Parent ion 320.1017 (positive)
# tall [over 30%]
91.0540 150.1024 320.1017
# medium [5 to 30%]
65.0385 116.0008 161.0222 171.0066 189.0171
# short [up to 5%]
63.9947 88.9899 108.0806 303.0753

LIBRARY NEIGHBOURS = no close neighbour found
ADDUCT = [M+H]+
FORMULA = C13H14ClN7O
CLASS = Organoheterocyclic compounds > Diazines > Pyrazines
NAME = Benzamil
SMILES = NC(=NCc1ccccc1)NC(=O)c1nc(Cl)c(N)nc1N
INSTRUMENT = Orbitrap ID-X, MSn scans merged into one pseudo-MS2
COLLISION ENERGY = stepped or merged NCE 20/30/40/60
